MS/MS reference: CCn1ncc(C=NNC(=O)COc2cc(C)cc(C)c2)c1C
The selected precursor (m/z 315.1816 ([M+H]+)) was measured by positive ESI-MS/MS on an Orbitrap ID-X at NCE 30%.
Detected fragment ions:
111.091 = 10%
135.080 = 20%
136.086 = 24%
138.102 = 10%
150.102 = 6%
153.113 = 30%
160.075 = 20%
163.086 = 13%
165.113 = 100%
193.108 = 29%
297.171 = 9%
